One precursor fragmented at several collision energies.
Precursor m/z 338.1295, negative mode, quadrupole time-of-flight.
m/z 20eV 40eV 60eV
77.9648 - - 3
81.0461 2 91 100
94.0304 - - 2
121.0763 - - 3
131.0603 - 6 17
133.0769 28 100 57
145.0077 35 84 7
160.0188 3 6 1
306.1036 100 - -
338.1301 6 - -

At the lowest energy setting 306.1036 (C13H16N5O2S-) is the base peak; at the highest, 81.0461 (C4H5N2-) is.
ADDUCT	[M-H]-
FRAGMENTS	306.1036 C13H16N5O2S-, 145.0077 C4H5N2O2S-, 133.0769 C8H9N2-, 131.0603 C8H7N2-, 81.0461 C4H5N2-
FORMULA	C14H21N5O3S
SMILES	COC1CC(c2nc(C)c(C)[nH]2)N(S(=O)(=O)c2cn(C)cn2)C1
